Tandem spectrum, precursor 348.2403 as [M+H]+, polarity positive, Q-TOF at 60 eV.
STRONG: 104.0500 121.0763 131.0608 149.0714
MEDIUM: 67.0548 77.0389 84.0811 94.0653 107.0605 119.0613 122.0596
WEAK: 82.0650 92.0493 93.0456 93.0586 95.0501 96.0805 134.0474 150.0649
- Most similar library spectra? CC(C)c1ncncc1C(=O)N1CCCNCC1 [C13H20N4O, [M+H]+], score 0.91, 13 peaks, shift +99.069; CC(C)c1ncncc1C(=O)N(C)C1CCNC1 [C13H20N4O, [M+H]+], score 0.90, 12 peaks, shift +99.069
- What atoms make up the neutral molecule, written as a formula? C18H29N5O2
- Note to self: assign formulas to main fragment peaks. 149.0714 C8H9N2O+, 131.0608 C8H7N2+, 121.0763 C7H9N2+, 104.0500 C7H6N+, 84.0811 C5H10N+
- Which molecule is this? N-[1-(tert-butylcarbamoyl)piperidin-4-yl]-4-(propan-2-yl)pyrimidine-5-carboxamide
- Translate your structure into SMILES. CC(C)c1ncncc1C(=O)NC1CCN(C(=O)NC(C)(C)C)CC1
